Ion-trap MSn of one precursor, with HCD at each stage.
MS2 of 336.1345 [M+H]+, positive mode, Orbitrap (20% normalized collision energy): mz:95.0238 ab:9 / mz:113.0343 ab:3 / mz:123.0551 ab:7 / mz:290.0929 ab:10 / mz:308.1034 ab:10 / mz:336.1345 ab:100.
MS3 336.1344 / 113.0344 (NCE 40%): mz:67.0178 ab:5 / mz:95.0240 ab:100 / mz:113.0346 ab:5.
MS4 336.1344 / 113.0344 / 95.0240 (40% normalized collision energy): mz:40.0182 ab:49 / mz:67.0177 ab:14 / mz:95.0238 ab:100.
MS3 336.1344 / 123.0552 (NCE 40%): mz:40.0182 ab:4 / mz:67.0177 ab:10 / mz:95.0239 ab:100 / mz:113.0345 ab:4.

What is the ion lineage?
C19H18N3O3+, minus C13H11NO2 gives C6H7N2O+
1. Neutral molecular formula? C19H17N3O3
2. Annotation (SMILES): CCn1nccc1C(=O)Nc1cc2oc3ccccc3c2cc1OC
3. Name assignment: 1-ethyl-N-(2-methoxydibenzo[b,d]furan-3-yl)-1H-pyrazole-5-carboxamide
